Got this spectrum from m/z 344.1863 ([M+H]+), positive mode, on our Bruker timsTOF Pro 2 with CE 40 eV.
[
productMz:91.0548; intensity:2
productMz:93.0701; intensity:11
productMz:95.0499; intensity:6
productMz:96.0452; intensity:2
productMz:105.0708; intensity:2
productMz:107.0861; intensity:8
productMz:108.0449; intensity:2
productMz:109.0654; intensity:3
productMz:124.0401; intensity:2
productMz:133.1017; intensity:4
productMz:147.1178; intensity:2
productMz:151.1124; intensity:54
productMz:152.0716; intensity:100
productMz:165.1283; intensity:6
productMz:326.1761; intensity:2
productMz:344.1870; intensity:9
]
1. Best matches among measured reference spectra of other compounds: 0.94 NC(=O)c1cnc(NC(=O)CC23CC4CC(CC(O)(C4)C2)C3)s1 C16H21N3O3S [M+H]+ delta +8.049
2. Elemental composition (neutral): C20H25NO4
3. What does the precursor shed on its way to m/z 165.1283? C9H9NO3
4. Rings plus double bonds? 9
5. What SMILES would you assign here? O=C(CC12CC3CC(CC(O)(C3)C1)C2)Nc1cccc2c1OCCO2
